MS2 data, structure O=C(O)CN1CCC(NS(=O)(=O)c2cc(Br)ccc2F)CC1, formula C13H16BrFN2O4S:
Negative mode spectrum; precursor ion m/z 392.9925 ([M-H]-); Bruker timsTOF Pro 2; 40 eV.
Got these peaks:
78.9189 (100) = Br-
98.9259 (2)
120.0114 (3) = C3H6NO2S-
172.9408 (23) = C6H3BrF-
209.9927 (2)
213.9663 (2)
218.9118 (9) = C6H4BrO2S-
221.9916 (9)
231.9077 (6) = C6H3BrNO2S-
237.0043 (2)
251.9134 (43) = C6H4BrFNO2S-
271.9375 (9) = C9H7BrNO2S-
271.9427 (2)
285.9520 (3)
328.9967 (2) = C12H14BrN2O2S-
334.9891 (12) = C11H13BrFN2O2S-
349.0032 (17) = C12H15BrFN2O2S-
349.0145 (2)
